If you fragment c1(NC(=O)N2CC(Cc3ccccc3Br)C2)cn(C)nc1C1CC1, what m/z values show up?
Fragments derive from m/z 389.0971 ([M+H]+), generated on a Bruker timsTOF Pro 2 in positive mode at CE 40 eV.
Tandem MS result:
95.0607	3	C5H7N2+
109.0763	3	C6H9N2+
119.0607	3	C7H7N2+
122.0718	3	C6H8N3+
123.0554	2
130.0786	5	C10H10+
136.0510	37	C6H6N3O+
136.0873	2	C7H10N3+
137.0715	3
149.0586	5	C7H7N3O+
164.0822	100	C8H10N3O+
168.9653	11	C7H6Br+
CCS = 192.2
